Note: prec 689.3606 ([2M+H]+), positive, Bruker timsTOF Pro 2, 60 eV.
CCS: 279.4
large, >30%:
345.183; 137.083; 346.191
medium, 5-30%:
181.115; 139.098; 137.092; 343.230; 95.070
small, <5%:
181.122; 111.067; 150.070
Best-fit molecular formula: C17H21FN6O
Structure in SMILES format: C1CN(C(=O)C2Cn3c(C)nnc3CN2)CCN1c1ccccc1F
